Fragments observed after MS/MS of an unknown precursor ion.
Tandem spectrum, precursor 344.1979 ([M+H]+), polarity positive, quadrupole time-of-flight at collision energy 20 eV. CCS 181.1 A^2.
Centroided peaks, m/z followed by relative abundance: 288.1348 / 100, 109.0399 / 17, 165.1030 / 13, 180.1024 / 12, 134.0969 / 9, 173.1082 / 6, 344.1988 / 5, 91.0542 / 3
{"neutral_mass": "343.1896", "neutral_losses": "C4H8 (butene) to 288.1348", "diagnostic_ions": "91.0542 = benzyl/tropylium", "formula": "C19H25N3O3", "groups": "carboxylic acid, amide, benzene ring, pyrazole", "smiles": "Cc1c(C(=O)N(Cc2ccccc2)C(C)C(=O)O)cnn1C(C)(C)C"}
